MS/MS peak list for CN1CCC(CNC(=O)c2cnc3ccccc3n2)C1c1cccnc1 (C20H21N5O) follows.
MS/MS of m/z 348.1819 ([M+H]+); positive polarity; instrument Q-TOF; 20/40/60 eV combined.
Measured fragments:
BEGIN PEAKS
80.0501:0.09 C5H6N+
96.0814:0.38 C6H10N+
102.0343:0.09 C7H4N+
120.0813:0.23 C8H10N+
129.0452:0.66 C8H5N2+
130.0544:0.12 C8H6N2+
132.0812:0.10 C9H10N+
157.0401:0.07 C9H5N2O+
163.1234:0.16 C10H15N2+
175.1234:0.08 C11H15N2+
186.0666:0.09 C10H8N3O+
348.1830:1.00 C20H22N5O+
END PEAKS
Ion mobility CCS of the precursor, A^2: 190.1
